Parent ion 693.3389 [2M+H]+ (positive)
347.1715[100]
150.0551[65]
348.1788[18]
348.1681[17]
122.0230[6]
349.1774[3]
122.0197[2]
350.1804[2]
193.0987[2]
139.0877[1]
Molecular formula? C17H22N4O4. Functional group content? amide, pyridine, morpholine. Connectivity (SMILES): CCOc1ccc(C(=O)N2CCOC(c3nnc(C(C)C)o3)C2)cn1. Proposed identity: 4-(6-ethoxypyridine-3-carbonyl)-2-[5-(propan-2-yl)-1,3,4-oxadiazol-2-yl]morpholine. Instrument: Bruker timsTOF Pro 2. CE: 40 eV. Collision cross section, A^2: 254.3.
